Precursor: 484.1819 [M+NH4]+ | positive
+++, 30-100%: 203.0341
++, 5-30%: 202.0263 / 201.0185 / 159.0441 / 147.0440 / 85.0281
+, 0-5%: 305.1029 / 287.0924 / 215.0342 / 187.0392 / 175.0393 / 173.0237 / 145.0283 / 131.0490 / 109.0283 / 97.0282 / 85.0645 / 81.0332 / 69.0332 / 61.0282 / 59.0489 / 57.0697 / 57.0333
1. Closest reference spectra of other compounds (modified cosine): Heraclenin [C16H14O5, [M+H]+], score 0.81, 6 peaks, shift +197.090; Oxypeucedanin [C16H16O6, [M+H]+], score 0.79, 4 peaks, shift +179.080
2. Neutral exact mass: 466.1475
3. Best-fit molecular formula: C22H26O11
4. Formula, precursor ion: C22H30NO11+
5. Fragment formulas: 203.0341 C11H7O4+, 202.0263 C11H6O4+, 201.0185 C11H5O4+
6. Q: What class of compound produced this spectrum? Phenylpropanoids and polyketides > Coumarins and derivatives > Furanocoumarins
7. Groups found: alcohol, glycoside, benzene ring, furan
8. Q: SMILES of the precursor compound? CC(C)(OC1OC(CO)C(O)C(O)C1O)C(O)COc1c2ccoc2cc2oc(=O)ccc12
9. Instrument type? Orbitrap ID-X
10. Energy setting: NCE 60
